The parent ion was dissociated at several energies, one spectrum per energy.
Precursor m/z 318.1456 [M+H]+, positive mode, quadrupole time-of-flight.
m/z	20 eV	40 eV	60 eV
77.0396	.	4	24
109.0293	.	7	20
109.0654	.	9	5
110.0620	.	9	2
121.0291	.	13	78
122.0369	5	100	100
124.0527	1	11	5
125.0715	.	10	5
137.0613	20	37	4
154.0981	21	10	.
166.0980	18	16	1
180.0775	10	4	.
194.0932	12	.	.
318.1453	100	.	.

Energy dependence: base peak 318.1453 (C16H20N3O4+) at low CE -> 122.0369 (C5H4N3O+) at high CE.
What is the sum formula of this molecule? C16H19N3O4. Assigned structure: COc1ccccc1OCC(=O)N1CCC(c2nc(C)no2)C1.
